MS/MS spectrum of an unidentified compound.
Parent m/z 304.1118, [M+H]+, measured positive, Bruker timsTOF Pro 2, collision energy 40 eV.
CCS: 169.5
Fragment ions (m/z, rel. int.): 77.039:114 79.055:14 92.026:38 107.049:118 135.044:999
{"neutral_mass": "303.1041", "precursor_ion": "C15H18N3O2S+", "fragments": "135.044 C8H7O2+, 107.049 C7H7O+, 77.039 C6H5+", "diagnostic_ions": "135.044 = methylenedioxybenzyl or methoxybenzoyl; 77.039 = phenyl", "formula": "C15H17N3O2S", "groups": "amide; methoxy; aniline nitrogen; benzene ring; piperazine; thiazole", "smiles": "COc1ccc(C(=O)N2CCN(c3nccs3)CC2)cc1", "name": "1-(4-methoxybenzoyl)-4-(1,3-thiazol-2-yl)piperazine"}
